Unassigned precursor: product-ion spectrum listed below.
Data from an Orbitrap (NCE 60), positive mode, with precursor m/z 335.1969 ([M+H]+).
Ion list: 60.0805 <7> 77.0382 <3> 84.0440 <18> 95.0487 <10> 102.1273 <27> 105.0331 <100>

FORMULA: C18H26N2O4
SMILES: OC(=O)CCC(NC(=O)c1ccccc1)C(=O)N(CCC)CCC
NAME: proglumide
